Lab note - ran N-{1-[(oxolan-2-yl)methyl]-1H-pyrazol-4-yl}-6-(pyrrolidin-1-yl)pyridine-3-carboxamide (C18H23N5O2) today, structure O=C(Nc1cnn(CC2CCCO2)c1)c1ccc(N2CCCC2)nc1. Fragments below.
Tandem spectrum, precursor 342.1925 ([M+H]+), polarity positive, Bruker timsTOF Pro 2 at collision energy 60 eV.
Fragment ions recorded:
70.0660 11 C4H8N+
78.0346 10 C5H4N+
106.0531 7 C6H6N2+
107.0609 8 C6H7N2+
119.0621 9 C7H7N2+
120.0815 22 C8H10N+
132.0665 7
133.0404 16 C7H5N2O+
147.0921 21 C9H11N2+
148.0998 23 C9H12N2+
173.0719 11 C10H9N2O+
175.0872 100 C10H11N2O+
